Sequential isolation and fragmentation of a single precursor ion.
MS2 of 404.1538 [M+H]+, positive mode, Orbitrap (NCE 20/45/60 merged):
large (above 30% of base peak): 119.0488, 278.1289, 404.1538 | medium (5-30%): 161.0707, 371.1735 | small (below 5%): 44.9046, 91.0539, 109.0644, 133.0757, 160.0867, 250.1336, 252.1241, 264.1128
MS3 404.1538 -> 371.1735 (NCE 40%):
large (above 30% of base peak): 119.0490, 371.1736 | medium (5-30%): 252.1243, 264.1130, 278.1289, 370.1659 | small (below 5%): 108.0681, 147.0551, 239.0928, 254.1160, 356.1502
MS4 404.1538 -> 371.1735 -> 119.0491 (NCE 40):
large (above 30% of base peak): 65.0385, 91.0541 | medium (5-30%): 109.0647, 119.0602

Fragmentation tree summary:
C22H22N5OS+ -(HS)-> C22H21N5O+ -(C14H14N5)-> C8H7O+
Formula: C22H21N5OS
Smiles: c1cnc(SCc2nc3cc(NC(=O)c4ccc(C)cc4)ccc3n2C)nc1C
